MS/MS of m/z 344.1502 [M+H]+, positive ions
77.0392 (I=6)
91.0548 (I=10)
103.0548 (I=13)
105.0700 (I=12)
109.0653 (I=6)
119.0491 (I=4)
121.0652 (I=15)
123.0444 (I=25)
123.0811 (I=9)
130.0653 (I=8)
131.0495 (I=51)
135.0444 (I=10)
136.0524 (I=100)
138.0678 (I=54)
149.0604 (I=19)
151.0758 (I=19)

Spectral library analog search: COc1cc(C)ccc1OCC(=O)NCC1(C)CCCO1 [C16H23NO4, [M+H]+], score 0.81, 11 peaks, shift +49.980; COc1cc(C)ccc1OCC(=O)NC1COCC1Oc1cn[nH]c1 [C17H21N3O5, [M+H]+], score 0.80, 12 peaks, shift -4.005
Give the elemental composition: C19H21NO5
Telltale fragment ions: 91.0548 = benzyl/tropylium
IHD? 10
Please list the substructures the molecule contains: carboxylic acid, amide, methoxy, benzene ring
Compound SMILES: COc1cc(C)ccc1OCC(=O)NCCc1ccc(C(=O)O)cc1
Instrument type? Bruker timsTOF Pro 2
Which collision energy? 40 eV
Collision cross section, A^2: 178.2
